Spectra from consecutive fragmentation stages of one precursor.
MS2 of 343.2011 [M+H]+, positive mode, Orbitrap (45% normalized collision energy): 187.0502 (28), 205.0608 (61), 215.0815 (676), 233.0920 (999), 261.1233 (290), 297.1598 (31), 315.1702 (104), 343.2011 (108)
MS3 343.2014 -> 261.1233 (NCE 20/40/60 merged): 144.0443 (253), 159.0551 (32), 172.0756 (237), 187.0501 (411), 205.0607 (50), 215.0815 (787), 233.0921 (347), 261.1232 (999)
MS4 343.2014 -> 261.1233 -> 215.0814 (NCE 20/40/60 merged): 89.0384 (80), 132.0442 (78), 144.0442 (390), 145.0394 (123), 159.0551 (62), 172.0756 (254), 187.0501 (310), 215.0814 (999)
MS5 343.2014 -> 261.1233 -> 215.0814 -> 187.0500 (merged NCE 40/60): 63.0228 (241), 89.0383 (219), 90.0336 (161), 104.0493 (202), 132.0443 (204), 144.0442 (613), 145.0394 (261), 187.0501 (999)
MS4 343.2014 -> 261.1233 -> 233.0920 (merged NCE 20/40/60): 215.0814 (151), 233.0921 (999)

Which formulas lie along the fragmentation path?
C20H27N2O3+ -(C6H10)-> C14H17N2O3+ -(C2H6O)-> C12H11N2O2+ -(C2H4)-> C10H7N2O2+
C20H27N2O3+ -(C6H10)-> C14H17N2O3+ -(C2H4)-> C12H13N2O3+
formula	C20H26N2O3
smiles	c12ccc(OCC)cc1c(NC1CCCCC1)c(C(=O)OCC)cn2
